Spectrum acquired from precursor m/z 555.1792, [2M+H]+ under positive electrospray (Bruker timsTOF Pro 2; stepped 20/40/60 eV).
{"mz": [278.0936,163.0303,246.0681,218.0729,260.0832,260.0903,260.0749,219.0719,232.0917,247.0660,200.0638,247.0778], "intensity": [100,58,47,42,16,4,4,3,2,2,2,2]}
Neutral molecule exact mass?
277.0863
Precursor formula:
C26H25F2N6O6+
Interpreted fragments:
278.0936 C13H13FN3O3+; 260.0832 C13H11FN3O2+; 218.0729 C11H9FN3O+; 163.0303 C8H4FN2O+
Assignment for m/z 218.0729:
C11H9FN3O+
Empirical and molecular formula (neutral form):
C13H12FN3O3
Count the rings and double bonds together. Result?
9
Can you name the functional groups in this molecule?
ester, amide, methoxy, benzene ring, imidazole, aryl fluoride
Tentative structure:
c1(C(=O)NC2(C(=O)OC)CC2)cc(F)cc2[nH]cnc12
